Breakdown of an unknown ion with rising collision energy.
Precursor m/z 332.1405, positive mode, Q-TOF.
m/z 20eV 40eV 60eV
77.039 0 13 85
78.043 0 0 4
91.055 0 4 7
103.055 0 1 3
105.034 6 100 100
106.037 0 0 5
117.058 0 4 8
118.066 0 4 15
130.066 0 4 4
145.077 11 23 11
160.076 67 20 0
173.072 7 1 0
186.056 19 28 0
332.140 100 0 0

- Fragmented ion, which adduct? [M+H]+
- Composition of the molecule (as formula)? C20H17N3O2
- In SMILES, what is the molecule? c1(C)noc(-c2ccccc2)c1C(=O)Nc1ccc2[nH]c(C)cc2c1
